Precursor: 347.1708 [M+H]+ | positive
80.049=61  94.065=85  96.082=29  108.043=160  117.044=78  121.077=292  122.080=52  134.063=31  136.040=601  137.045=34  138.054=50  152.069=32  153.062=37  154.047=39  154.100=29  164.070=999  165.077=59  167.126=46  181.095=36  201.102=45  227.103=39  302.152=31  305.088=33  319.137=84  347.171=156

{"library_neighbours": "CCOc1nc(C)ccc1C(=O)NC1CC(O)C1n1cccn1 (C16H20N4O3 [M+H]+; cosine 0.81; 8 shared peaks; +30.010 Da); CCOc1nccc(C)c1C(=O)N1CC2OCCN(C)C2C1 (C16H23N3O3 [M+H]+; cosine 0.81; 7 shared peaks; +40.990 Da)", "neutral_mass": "346.1641", "candidate_formulas": "C17H22N4O4 (-1.7 ppm), C9H24ClFN8O3 (-2.5 ppm), C15H19FN8O (-8.8 ppm); 56 CHNOPSFCl formulas within 10 ppm", "formula": "C17H22N4O4", "precursor_ion": "C17H23N4O4+", "fragments": "164.070 C9H10NO2+, 136.040 C7H6NO2+, 121.077 C7H9N2+", "rdbe": "9", "smiles": "CCOc1nc(C)ccc1C(=O)NCC1CCCC12NC(=O)NC2=O", "name": "N-({2,4-dioxo-1,3-diazaspiro[4.4]nonan-6-yl}methyl)-2-ethoxy-6-methylpyridine-3-carboxamide", "instrument": "Bruker timsTOF Pro 2", "collision_energy": "stepped 20/40/60 eV", "ccs": "242.8"}
